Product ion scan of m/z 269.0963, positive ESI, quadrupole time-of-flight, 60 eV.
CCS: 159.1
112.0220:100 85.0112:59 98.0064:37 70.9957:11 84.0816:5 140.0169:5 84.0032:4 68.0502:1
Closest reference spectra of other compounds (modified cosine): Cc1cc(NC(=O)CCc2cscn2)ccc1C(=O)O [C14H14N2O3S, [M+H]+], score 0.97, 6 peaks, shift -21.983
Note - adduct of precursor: [M+H]+
Neutral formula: C12H16N2O3S
Which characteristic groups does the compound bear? carboxylic acid; amide; pyrrolidine; thiazole
Structure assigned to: 3-methyl-1-[3-(1,3-thiazol-4-yl)propanoyl]pyrrolidine-3-carboxylic acid
Write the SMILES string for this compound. CC1(C(=O)O)CCN(C(=O)CCc2cscn2)C1
